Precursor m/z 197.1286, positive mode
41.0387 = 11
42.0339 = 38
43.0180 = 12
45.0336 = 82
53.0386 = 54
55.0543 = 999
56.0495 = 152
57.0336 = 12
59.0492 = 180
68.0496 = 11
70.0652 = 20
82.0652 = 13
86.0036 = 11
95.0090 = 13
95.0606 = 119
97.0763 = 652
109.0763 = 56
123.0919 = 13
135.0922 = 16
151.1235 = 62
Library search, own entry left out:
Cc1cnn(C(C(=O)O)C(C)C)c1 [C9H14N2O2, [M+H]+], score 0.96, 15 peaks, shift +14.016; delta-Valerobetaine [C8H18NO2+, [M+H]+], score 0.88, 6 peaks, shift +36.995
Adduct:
[M+H]+
Candidate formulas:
C10H16N2O2 (+0.7 ppm)
Formula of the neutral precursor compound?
C10H16N2O2
Please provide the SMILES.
OC(=O)C(C(C)C)n1nc(C)cc1C
Instrument:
Orbitrap ID-X
Which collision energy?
60% (normalized)
